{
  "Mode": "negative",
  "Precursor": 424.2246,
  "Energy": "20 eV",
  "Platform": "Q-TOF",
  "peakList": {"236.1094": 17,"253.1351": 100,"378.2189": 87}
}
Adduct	[M+HCOO]-
Candidate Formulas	C23H29N3O2 (+1.1 ppm), C19H35ClFNO3 (-6.7 ppm), C13H33N9S2 (-9.6 ppm); 35 CHNOPSFCl formulas within 10 ppm
Formula	C23H29N3O2
Precursor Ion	C24H30N3O4-
Fragments	378.2189 C23H28N3O2-, 253.1351 C16H17N2O-, 236.1094 C16H14NO-
Neutral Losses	CH2O2 (formic acid from the adduct) to 378.2189
Groups	amide; urea; benzene ring
Smiles	O=C(CCNC(=O)NC1CCCCC1)NC(c1ccccc1)c1ccccc1
